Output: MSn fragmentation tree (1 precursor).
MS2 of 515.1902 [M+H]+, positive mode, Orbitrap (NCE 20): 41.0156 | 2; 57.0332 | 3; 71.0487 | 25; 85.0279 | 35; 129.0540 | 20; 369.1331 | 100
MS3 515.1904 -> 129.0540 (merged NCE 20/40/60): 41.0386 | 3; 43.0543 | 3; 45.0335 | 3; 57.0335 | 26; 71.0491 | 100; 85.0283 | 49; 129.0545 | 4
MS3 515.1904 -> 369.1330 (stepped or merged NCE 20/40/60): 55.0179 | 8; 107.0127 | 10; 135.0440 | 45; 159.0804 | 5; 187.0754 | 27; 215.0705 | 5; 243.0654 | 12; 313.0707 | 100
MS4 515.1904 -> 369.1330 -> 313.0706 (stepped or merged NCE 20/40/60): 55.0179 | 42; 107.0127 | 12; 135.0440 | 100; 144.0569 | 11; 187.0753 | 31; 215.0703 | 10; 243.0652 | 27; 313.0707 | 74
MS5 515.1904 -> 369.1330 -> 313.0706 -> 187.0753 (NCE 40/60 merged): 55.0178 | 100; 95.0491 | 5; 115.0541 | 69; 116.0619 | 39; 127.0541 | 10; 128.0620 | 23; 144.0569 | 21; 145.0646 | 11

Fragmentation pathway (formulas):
C27H31O10+ -(C21H22O7)-> C6H9O3+
C27H31O10+ -(C6H10O4)-> C21H21O6+ -(C4H8)-> C17H13O6+
1. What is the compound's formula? C27H30O10
2. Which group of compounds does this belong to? Phenylpropanoids and polyketides > Flavonoids > Flavonoid glycosides
3. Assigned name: Baohuoside I
4. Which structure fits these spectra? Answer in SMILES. COc1ccc(-c2oc3c(CC=C(C)C)c(O)cc(O)c3c(=O)c2OC2OC(C)C(O)C(O)C2O)cc1
5. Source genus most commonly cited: Epimedium
